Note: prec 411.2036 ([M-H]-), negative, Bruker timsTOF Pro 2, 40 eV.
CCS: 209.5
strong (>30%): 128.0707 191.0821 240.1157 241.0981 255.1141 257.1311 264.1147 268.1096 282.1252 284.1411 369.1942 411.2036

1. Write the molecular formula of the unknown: C22H28N4O4
2. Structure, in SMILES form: N(C(C)=O)c1cccc(C(=O)N2CCCCC2c2nnc(C3CCOCC3)o2)c1C
